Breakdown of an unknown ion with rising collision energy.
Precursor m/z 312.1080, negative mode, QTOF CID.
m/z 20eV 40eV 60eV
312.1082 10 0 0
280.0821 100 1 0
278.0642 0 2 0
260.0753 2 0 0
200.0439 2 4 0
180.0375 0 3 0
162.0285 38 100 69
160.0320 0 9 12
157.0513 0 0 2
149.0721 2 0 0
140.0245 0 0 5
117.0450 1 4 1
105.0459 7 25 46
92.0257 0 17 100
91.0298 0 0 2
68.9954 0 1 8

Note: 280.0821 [C12H9F3N5-] is the top peak at low CE, replaced by 92.0257 [C4H2N3-] once the energy is high.
Question: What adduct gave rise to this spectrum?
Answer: [M-H]-
Question: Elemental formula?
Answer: C13H14F3N5O
Question: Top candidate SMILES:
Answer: COC1CC(c2ncc[nH]2)N(c2nccc(C(F)(F)F)n2)C1
